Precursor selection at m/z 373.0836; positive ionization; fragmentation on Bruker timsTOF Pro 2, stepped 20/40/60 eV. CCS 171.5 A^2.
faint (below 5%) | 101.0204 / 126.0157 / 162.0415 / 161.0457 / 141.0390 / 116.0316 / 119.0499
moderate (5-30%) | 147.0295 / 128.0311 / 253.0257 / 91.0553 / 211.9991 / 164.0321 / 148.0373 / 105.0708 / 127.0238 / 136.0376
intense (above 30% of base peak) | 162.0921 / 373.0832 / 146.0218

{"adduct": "[M+H]+", "formula": "C16H15F3N2O3S", "smiles": "O1CCN(S(=O)(=O)c2ccc(C(F)(F)F)nc2)C(c2ccccc2)C1"}
